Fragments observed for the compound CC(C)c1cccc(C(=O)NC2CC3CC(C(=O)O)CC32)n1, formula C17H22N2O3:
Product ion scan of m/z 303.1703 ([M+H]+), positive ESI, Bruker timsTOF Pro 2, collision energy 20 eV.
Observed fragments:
[303.1711,100[C17H23N2O3+] 165.1032,86[C9H13N2O+] 93.0703,27[C7H9+] 285.1608,14[C17H21N2O2+] 148.0765,9[C9H10NO+] 121.0652,7[C8H9O+] 257.1658,7[C16H21N2O+] 120.0813,6[C8H10N+] 147.0921,4[C9H11N2+] 139.0762,4[C8H11O2+] 111.0808,3[C7H11O+] 91.0549,3[C7H7+]]
CCS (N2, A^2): 179.5
